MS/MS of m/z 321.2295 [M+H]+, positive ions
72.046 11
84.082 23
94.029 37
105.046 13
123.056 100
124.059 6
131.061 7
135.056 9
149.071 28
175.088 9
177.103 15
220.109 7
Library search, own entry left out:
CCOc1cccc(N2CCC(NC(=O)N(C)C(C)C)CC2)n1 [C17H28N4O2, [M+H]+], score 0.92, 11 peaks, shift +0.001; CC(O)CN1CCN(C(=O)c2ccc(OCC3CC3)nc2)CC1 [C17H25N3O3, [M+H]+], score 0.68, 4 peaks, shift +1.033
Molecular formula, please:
C17H28N4O2
Report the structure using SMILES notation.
CCOc1cccc(N2CCC(NC(=O)N(CC)CC)CC2)n1
MS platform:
Bruker timsTOF Pro 2
Collision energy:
60 eV
Collision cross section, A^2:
181.4
